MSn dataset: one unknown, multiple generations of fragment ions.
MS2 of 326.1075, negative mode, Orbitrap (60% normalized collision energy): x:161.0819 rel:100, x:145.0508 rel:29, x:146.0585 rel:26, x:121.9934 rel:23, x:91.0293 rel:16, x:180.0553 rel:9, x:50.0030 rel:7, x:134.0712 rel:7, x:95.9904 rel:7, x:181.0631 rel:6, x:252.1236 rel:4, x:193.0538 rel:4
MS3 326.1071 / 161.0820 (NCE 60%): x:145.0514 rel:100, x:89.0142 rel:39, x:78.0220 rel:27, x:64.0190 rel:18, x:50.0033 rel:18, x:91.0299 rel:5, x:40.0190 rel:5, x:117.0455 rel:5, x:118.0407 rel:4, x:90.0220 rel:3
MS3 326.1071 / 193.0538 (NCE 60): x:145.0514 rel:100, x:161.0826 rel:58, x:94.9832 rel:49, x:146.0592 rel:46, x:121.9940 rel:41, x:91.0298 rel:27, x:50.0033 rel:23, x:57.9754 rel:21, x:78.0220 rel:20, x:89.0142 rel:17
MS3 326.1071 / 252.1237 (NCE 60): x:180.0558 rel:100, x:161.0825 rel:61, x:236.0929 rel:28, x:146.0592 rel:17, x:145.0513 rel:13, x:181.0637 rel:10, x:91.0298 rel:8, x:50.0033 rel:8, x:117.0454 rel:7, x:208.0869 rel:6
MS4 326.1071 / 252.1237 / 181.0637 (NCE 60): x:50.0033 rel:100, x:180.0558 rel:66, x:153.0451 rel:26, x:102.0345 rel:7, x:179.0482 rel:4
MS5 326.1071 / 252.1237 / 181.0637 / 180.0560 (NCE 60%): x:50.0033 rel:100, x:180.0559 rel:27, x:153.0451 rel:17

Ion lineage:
C16H16N5OS-, minus C8H7NOS gives C8H9N4-
State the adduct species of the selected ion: [M-H]-. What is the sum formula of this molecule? C16H17N5OS. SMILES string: CC(C)c1nnc2ccc(SCC(=O)Nc3ccccc3)nn12.
